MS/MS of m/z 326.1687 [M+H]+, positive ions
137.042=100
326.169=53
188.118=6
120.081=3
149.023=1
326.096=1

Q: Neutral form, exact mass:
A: 325.1613
Q: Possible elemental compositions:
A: C19H23N3S (+0.5 ppm), C14H26F2NO3P (-1.3 ppm), C16H21F2N3O2 (+3.8 ppm); 13 CHNOPSFCl formulas within 5 ppm
Q: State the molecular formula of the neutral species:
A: C19H23N3S
Q: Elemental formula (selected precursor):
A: C19H24N3S+
Q: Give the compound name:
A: 2-(1-{[4-(methylsulfanyl)phenyl]methyl}-octahydropyrrolo[2,3-c]pyrrol-5-yl)pyridine
Q: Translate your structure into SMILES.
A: CSc1ccc(CN2CCC3CN(c4ccccn4)CC32)cc1
Q: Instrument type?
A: Orbitrap ID-X
Q: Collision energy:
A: NCE 20%
